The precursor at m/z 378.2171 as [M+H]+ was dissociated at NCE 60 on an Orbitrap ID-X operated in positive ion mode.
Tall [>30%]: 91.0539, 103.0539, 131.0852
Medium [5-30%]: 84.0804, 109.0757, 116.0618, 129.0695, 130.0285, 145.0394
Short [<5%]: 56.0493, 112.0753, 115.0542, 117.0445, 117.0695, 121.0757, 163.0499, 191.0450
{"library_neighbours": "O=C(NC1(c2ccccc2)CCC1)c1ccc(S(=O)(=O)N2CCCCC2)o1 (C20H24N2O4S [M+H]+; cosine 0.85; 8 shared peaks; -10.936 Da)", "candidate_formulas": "C23H27N3O2 (-1.3 ppm), C16H27N9S (-3.2 ppm), C10H26F3N9O3 (-3.3 ppm), C17H32ClN3O4 (+4.5 ppm); 22 CHNOPSFCl formulas within 5 ppm", "formula": "C23H27N3O2", "fragments": "131.0852 C10H11+; 103.0539 C8H7+; 91.0539 C7H7+", "rdbe": "12", "smiles": "c1ccccc1C1(C(=O)N2CCCC(C(=O)Nc3ccc(C)cn3)C2)CCC1"}
